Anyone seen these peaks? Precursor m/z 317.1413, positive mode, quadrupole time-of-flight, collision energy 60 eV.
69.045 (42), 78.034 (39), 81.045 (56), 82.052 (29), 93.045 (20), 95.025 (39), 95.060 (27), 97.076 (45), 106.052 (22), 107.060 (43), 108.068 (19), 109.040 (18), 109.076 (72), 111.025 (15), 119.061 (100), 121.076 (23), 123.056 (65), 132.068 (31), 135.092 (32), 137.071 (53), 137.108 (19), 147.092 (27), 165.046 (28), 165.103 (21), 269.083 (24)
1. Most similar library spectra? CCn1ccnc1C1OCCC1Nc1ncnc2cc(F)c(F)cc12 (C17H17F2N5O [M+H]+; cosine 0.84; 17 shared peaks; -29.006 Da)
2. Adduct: [M+H]+
3. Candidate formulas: C16H17FN4O2 (+1.5 ppm), C14H22FN2O3P (-3.7 ppm), C13H23F3O3S (+6.4 ppm), C11H15F3N8 (-10.0 ppm); 47 CHNOPSFCl formulas within 10 ppm
4. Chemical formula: C16H17FN4O2
5. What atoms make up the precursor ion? C16H18FN4O2+
6. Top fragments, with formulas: 137.071 C7H9N2O+, 123.056 C6H7N2O+, 119.061 C7H7N2+, 109.076 C6H9N2+, 107.060 C6H7N2+, 97.076 C5H9N2+, 81.045 C4H5N2+, 69.045 C3H5N2+
7. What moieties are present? benzene ring, imidazole, aryl fluoride
8. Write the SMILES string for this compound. CCn1ccnc1C1OCCC1Nc1nc2cc(F)ccc2o1
